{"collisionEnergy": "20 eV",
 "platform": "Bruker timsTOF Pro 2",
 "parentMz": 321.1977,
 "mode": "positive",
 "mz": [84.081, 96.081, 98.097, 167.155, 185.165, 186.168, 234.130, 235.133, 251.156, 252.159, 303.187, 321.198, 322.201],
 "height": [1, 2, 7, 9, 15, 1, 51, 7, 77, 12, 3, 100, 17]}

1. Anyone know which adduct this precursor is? [M+H]+
2. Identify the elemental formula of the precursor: C18H26FN2O2+
3. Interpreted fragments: 251.156 C14H20FN2O+; 234.130 C14H17FNO+; 185.165 C10H21N2O+; 167.155 C10H19N2+; 98.097 C6H12N+
4. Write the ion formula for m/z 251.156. C14H20FN2O+
5. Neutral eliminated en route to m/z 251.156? C4H6O
6. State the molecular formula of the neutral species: C18H25FN2O2
7. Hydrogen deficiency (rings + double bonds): 7
8. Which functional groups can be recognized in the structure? amide, benzene ring, piperidine, aryl fluoride
9. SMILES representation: CC(C)C(=O)NCC1CCCN(C(=O)Cc2cccc(F)c2)C1
10. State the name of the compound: N-({1-[2-(3-fluorophenyl)acetyl]piperidin-3-yl}methyl)-2-methylpropanamide
